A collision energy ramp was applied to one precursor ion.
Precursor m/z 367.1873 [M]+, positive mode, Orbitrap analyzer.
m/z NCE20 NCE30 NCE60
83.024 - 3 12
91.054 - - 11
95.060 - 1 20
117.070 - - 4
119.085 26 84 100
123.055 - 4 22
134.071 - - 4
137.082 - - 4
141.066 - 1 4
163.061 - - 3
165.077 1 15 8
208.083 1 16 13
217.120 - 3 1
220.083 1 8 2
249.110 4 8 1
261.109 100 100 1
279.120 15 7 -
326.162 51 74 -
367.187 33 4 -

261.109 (C11H13N6O2+) rules the low-energy spectrum, and 119.085 (C9H11+) rules the high-energy one.
1. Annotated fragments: 326.162 C17H20N5O2+; 261.109 C11H13N6O2+; 208.083 C8H10N5O2+; 165.077 C7H9N4O+; 123.055 C6H7N2O+; 119.085 C9H11+; 95.060 C5H7N2+; 91.054 C7H7+
2. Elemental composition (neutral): C19H23N6O2+
3. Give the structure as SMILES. CC1=NNC2=[N+](C1C)C1C(=O)N(Cc3cc(C)ccc3C)C(=O)N(C)C1=N2
